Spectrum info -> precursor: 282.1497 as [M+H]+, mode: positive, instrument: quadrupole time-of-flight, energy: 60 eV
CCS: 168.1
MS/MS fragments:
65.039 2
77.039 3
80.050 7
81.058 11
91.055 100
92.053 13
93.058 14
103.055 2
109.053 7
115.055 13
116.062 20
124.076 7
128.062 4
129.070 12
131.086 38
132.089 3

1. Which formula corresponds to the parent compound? C18H19NO2
2. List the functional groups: amide; methoxy; benzene ring
3. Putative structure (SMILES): COc1cccc(NC(=O)C2CCCc3ccccc32)c1
4. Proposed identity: N-(3-methoxyphenyl)-1,2,3,4-tetrahydronaphthalene-1-carboxamide
